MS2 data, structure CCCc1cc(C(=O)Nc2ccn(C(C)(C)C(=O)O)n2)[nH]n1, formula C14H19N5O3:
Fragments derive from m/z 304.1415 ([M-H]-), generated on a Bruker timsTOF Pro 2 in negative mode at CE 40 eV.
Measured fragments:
m_z = [81.045,107.061,108.020,109.077,134.074,152.083,177.077,218.105]
relInt = [2,4,100,24,3,26,6,38]
Collision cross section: 178.1
